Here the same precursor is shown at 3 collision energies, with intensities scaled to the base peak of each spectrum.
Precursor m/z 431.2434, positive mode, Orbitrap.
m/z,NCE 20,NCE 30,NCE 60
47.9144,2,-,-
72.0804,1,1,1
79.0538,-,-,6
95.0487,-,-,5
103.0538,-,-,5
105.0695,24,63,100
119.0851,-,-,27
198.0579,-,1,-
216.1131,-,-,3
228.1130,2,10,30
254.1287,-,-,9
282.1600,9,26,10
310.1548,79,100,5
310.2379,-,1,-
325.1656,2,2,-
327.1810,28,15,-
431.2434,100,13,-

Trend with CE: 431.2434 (C26H31N4O2+) dominant early, 105.0695 (C8H9+) dominant late.
{"adduct": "[M+H]+", "formula": "C26H30N4O2", "smiles": "c1(C(C)NC(=O)C2CCN(c3nccnc3Oc3ccc(CC)cc3)CC2)ccccc1", "name": "1-[3-(4-ethylphenoxy)pyrazin-2-yl]-N-(1-phenylethyl)piperidine-4-carboxamide"}
